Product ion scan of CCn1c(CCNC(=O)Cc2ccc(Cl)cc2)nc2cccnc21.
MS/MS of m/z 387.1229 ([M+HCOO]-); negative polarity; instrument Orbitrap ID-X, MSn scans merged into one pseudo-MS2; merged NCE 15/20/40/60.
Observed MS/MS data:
(41.9982 : 8)
(44.9977 : 100)
(132.0560 : 4)
(160.0876 : 2)
(168.0215 : 5)
(341.1165 : 8)
